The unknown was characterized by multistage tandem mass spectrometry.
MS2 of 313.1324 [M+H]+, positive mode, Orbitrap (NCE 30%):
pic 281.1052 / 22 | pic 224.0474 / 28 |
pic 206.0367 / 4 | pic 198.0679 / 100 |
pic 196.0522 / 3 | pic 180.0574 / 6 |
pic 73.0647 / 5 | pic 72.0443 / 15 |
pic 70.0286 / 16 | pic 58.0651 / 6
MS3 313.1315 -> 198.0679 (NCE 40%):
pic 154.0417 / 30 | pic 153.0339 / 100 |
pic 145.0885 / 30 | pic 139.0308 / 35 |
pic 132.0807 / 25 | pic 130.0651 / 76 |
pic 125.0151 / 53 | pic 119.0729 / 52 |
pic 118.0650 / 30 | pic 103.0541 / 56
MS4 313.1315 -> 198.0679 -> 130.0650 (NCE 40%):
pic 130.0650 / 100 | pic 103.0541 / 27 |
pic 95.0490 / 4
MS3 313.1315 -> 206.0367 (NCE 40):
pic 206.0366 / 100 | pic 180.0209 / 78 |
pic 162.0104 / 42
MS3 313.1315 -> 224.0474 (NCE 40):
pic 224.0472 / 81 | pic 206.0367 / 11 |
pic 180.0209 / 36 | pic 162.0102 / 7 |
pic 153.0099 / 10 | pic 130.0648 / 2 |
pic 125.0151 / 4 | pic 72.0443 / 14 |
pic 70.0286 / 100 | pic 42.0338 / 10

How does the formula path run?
C15H22ClN2O3+ -(C5H9NO2)-> C10H13ClNO+ -(CH5ClO)-> C9H8N+
C15H22ClN2O3+ -(C4H13NO2)-> C11H9ClNO+
C15H22ClN2O3+ -(C4H11NO)-> C11H11ClNO2+
- Formula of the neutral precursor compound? C15H21ClN2O3
- Top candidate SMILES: COCC(C)NC(=O)N1CCOC(c2ccc(Cl)cc2)C1
